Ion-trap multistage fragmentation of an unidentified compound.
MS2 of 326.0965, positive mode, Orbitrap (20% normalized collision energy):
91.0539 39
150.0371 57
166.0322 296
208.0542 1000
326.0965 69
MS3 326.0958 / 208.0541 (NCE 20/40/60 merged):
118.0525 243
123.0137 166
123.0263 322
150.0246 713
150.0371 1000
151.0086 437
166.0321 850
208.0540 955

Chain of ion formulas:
C17H16N3O2S+, minus C8H6O gives C9H10N3OS+
Which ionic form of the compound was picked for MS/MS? [M+H]+. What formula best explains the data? C17H15N3O2S. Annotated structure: S(C)c1ccccc1-c1nnc(NC(=O)Cc2ccccc2)o1.
